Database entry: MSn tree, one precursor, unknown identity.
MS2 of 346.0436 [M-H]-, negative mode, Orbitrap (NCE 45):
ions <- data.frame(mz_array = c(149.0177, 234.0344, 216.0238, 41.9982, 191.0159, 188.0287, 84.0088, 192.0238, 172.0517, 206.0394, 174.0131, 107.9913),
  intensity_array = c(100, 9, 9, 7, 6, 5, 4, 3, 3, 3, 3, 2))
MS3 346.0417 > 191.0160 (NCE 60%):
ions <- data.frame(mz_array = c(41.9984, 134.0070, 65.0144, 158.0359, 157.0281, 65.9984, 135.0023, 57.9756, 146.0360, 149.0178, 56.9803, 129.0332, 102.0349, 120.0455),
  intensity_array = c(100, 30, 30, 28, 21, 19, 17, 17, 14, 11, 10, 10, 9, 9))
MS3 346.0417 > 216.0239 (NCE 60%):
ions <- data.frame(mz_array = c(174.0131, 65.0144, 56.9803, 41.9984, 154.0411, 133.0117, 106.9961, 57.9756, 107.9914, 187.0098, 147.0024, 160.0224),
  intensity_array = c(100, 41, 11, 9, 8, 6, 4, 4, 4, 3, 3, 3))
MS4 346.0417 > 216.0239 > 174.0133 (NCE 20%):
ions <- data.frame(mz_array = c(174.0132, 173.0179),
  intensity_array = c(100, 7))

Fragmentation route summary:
C16H13ClN3O2S- -(C8H8ClO)-> C8H5N3OS-
C16H13ClN3O2S- -(C6H7ClO)-> C10H6N3OS- -(C2H2O)-> C8H4N3S-
formula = C16H14ClN3O2S
smiles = O=C(NCC(O)c1cccc(Cl)c1)c1cn[nH]c1-c1ccsc1
